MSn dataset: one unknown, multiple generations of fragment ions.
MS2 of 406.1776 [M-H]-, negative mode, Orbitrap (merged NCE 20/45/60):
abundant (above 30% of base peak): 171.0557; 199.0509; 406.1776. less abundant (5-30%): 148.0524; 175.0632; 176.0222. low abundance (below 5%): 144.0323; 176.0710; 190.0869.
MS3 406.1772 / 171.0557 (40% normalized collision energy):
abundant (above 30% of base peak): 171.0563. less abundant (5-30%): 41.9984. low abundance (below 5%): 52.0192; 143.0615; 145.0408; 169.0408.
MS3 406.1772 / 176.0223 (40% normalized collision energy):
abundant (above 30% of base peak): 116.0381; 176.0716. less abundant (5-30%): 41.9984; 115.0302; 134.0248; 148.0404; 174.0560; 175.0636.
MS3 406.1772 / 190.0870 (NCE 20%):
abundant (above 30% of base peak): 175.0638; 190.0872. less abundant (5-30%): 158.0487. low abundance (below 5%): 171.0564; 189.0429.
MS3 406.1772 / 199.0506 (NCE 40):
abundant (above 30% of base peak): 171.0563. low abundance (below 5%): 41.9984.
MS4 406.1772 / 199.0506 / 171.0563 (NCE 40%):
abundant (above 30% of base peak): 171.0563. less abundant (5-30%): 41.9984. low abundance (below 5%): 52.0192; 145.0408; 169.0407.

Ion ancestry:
C23H24N3O4-, minus C13H17NO3 gives C10H7N2O-
C23H24N3O4-, minus C12H12N2O2 gives C11H12NO2-
C23H24N3O4-, minus C12H17NO2 gives C11H7N2O2-, minus CO gives C10H7N2O-
{"formula": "C23H25N3O4", "smiles": "COc1ccc(C2CCCN2C(=O)CCc2nc(=O)c3ccccc3[nH]2)cc1OC"}
